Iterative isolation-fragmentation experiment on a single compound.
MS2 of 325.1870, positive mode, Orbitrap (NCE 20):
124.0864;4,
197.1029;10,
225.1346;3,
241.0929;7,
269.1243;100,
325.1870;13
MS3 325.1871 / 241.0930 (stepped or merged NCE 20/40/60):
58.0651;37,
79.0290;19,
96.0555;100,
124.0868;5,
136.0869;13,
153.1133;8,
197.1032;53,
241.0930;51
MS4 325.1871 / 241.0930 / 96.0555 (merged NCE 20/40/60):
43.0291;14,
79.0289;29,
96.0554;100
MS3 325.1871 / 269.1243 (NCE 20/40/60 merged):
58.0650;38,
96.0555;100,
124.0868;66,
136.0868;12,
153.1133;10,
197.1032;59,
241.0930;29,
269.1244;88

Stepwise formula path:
C15H25N4O4+, minus C6H12 gives C9H13N4O4+, minus C5H7NO4 gives C4H6N3+
C15H25N4O4+, minus C4H8 gives C11H17N4O4+
Which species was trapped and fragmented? [M+H]+. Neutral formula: C15H24N4O4. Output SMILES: n1c(N)c2c(n1C(=O)OCC)C(C)(C)N(C(=O)OC(C)(C)C)C2.
